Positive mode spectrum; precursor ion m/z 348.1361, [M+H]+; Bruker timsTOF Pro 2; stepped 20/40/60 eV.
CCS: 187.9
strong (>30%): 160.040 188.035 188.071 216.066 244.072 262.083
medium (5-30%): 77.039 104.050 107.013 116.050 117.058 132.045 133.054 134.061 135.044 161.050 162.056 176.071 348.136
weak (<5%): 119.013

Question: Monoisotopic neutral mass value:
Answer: 347.1281
Question: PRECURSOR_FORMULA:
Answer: C17H19FN3O4+
Question: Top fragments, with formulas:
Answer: 262.083 C12H12N3O4+, 244.072 C12H10N3O3+, 135.044 C8H7O2+
Question: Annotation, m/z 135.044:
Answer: C8H7O2+
Question: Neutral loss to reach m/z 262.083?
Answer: C5H7F
Question: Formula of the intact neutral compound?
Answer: C17H18FN3O4
Question: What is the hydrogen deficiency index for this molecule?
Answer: 10
Question: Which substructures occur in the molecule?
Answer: ester; benzene ring
Question: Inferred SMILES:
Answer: O(CC1CC(F)C1)C(=O)c1nnn(-c2ccc3c(c2)OCCO3)c1C
